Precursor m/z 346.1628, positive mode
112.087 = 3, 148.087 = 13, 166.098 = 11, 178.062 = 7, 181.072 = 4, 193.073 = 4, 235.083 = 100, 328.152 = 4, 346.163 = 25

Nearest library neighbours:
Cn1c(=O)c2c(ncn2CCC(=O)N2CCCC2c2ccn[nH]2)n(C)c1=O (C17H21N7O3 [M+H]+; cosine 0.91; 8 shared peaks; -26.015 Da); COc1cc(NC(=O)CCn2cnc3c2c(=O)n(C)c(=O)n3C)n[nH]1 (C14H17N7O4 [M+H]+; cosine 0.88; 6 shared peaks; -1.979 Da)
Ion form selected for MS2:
[M+H]+
Which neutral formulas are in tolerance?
C15H19N7O3 (+1.7 ppm), C9H21F2N7O5 (-4.9 ppm), C13H29Cl2N3O3 (-8.9 ppm); 53 CHNOPSFCl formulas within 10 ppm
Suggest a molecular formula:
C15H19N7O3
Annotated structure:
Cc1nn(C)cc1NC(=O)CCn1cnc2c1c(=O)n(C)c(=O)n2C
Substance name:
N-(1,3-dimethyl-1H-pyrazol-4-yl)-3-(1,3-dimethyl-2,6-dioxo-2,3,6,7-tetrahydro-1H-purin-7-yl)propanamide
MS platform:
Bruker timsTOF Pro 2
Which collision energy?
20 eV
Collision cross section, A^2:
184.3
